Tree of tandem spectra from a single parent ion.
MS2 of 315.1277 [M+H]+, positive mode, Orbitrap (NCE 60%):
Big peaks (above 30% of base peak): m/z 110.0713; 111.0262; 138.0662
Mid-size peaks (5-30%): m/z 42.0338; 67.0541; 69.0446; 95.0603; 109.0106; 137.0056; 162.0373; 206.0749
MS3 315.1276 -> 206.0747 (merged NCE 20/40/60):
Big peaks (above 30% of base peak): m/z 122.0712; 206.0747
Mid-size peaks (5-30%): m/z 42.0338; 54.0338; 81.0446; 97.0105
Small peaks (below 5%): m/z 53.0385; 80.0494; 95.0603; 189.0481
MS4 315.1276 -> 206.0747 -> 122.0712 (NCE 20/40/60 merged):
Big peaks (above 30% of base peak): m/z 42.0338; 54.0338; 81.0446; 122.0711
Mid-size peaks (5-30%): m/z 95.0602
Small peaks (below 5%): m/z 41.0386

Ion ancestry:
C16H19N4OS+ -(C6H7NO)-> C10H12N3S+ -(C4H4S)-> C6H8N3+
1. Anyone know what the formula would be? C16H18N4OS
2. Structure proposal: Cc1n[nH]c(C)c1NC(=O)CC(c1ccsc1)n1cccc1
3. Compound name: EiM08-39301
